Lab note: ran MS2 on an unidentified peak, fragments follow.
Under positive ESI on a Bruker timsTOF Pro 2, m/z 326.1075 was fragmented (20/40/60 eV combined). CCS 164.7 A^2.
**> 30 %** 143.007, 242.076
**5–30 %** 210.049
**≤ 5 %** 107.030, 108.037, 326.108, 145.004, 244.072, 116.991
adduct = [M+H]+
formula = C15H17ClFN3O2
groups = methoxy, tertiary amine, benzene ring, pyrrolidine, aryl fluoride, aryl chloride
smiles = COC1CC(c2nc(C)no2)N(Cc2c(F)cccc2Cl)C1
